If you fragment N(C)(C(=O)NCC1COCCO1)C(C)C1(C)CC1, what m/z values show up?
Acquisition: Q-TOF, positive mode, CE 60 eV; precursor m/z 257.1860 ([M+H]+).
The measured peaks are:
84.081 / 100
85.088 / 85
114.128 / 30
83.086 / 17
96.081 / 16
70.065 / 16
86.096 / 7
99.104 / 6
